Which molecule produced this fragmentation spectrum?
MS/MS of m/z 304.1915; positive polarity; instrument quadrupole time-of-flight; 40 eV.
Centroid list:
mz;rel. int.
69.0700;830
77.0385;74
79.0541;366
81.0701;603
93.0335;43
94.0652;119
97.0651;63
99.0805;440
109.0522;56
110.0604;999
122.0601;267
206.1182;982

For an [M+H]+ ion, the uncharged species has mass 304.1915 - 1.0073 = 303.1842 Da.
Candidates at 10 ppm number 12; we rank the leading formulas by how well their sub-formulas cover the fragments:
C11H25N7OS +0.3 ppm, 100%
C18H25NO3 +2.6 ppm, 100%
C11H22FN7O2 +7.7 ppm, 100%
Tied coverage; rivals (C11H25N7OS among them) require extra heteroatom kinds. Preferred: C18H25NO3, +2.6 ppm, RDBE 7.
Taking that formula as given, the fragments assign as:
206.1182 C12H16NO2+, loss of C6H10O
122.0601 C7H8NO+, loss of C11H18O2
110.0604 C6H8NO+, loss of C12H18O2
99.0805 C6H11O+, loss of C12H15NO2
94.0652 C6H8N+, loss of C12H18O3
81.0701 C6H9+, loss of C12H17NO3
79.0541 C6H7+, loss of C12H19NO3
77.0385 C6H5+, loss of C12H21NO3; phenyl
69.0700 C5H9+, loss of C13H17NO3
Bond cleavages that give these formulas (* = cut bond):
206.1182 *Nc1ccc(OCC2CCOCC2)cc1
122.0601 *COc1ccc(N*)cc1
110.0604 *NC(=O)C1CCCC1
99.0805 *CC1CCOCC1
The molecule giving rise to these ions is O=C(Nc1ccc(OCC2CCOCC2)cc1)C1CCCC1 (C18H25NO3).
